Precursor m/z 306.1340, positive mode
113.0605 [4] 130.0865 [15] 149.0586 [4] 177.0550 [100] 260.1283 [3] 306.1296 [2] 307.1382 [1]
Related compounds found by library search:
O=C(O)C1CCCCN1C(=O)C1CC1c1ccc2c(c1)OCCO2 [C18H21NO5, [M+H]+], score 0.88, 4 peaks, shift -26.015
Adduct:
[M+H]+
Which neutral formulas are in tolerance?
C16H19NO5 (+1.3 ppm), C14H21F2NO2S (+2.0 ppm), C9H16FN7O4 (+6.4 ppm), C7H18F3N7OS (+7.1 ppm), C20H19NS (+9.5 ppm); 30 CHNOPSFCl formulas within 10 ppm
Molecular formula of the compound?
C16H19NO5
Fragmentation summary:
260.1283 C15H18NO3+; 177.0550 C10H9O3+; 149.0586 C9H9O2+; 130.0865 C6H12NO2+; 113.0605 C6H9O2+
What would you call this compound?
2-(2,3-dihydro-1-benzofuran-5-yl)-2-[2-(oxolan-3-yl)acetamido]acetic acid
In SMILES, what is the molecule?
O=C(CC1CCOC1)NC(C(=O)O)c1ccc2c(c1)CCO2
Instrument:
Bruker timsTOF Pro 2
Collision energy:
20 eV
Collision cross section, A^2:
175.6
